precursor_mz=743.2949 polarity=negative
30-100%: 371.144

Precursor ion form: [2M-H]-. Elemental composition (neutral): C20H24N2O3S. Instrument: Bruker timsTOF Pro 2. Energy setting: 40 eV. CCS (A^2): 266.0.
